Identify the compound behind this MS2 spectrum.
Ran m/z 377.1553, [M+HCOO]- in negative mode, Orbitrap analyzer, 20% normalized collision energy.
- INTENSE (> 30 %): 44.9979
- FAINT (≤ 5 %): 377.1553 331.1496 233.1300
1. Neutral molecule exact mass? 332.1558
2. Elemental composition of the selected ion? C19H25N2O4S-
3. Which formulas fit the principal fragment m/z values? 331.1496 C18H23N2O2S-, 233.1300 C13H17N2O2-
4. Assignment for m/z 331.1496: C18H23N2O2S-
5. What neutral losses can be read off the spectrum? CH2O2 (formic acid from the adduct) to 331.1496
6. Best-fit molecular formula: C18H24N2O2S
7. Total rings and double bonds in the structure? 8
8. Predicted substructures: alcohol; urea; benzene ring; thiophene
9. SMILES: CC(O)(CNC(=O)NCCCc1ccccc1)Cc1ccsc1
